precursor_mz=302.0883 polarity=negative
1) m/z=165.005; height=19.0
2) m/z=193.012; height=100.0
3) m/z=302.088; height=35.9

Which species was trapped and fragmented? [M-H]-. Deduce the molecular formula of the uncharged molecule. C14H14FN5S. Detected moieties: thioether, benzene ring, imidazole, aryl fluoride. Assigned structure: CCn1ccnc1CSc1nnc(-c2ccccc2F)[nH]1. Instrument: Bruker timsTOF Pro 2. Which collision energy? 20 eV. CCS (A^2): 267.0.
